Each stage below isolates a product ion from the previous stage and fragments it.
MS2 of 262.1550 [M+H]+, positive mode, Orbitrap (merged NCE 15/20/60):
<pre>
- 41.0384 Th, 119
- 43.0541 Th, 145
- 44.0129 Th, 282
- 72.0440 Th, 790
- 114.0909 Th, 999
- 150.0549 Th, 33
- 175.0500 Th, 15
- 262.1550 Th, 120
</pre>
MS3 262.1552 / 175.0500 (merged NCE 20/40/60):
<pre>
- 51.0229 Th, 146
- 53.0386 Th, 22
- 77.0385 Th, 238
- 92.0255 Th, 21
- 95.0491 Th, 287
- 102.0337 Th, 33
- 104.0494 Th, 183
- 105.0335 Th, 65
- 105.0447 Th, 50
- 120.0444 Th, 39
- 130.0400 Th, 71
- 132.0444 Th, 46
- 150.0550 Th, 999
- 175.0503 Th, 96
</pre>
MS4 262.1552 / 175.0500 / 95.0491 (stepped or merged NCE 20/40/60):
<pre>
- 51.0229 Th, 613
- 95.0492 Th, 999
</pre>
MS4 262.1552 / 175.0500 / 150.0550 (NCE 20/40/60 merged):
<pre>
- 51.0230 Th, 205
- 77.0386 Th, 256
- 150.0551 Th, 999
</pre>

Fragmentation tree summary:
C14H20N3O2+, minus C5H13N gives C9H7N2O2+, minus C3N2O gives C6H7O+
{"formula": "C14H19N3O2", "smiles": "CCN(C(=O)NCc1noc2ccccc12)C(C)C"}
